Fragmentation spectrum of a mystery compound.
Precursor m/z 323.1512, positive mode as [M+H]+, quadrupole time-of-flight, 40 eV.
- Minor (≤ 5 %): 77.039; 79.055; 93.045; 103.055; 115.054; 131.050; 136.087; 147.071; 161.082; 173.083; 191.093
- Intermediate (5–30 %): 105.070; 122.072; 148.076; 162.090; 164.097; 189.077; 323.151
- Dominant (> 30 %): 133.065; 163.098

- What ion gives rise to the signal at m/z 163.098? C8H11N4+
- Neutral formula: C18H18N4O2
- What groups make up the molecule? amide, phenol, benzene ring, pyridine, pyrazole
- Best-matching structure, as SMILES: c1(C)nn(C)c2ncc(NC(=O)C3CCc4cccc(O)c43)cc12
